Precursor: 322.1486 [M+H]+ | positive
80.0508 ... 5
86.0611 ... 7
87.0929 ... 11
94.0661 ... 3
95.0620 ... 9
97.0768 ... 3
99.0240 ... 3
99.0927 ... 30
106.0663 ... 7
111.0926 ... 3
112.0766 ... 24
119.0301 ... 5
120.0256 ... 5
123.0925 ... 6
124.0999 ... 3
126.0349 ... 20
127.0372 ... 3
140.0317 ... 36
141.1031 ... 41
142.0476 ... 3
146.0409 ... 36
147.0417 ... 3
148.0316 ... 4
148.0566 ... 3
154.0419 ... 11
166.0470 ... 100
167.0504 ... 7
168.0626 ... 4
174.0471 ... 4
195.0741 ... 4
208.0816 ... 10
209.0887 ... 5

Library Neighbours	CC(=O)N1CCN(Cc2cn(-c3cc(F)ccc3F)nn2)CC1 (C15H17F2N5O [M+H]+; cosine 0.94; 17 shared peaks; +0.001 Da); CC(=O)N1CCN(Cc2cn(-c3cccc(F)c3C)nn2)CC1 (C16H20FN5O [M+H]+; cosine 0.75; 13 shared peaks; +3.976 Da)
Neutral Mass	321.1401
Formula	C15H17F2N5O
Fragments	141.1031 C7H13N2O+; 112.0766 C6H10NO+; 111.0926 C6H11N2+; 99.0927 C5H11N2+; 87.0929 C4H11N2+; 86.0611 C4H8NO+
Groups	amide; tertiary amine; benzene ring; piperazine; aryl fluoride
Smiles	CC(=O)N1CCN(Cc2cn(-c3c(F)cccc3F)nn2)CC1
Name	1-(4-{[1-(2,6-difluorophenyl)-1H-1,2,3-triazol-4-yl]methyl}piperazin-1-yl)ethan-1-one
Instrument	Bruker timsTOF Pro 2
Collision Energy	40 eV
Ccs	178.2
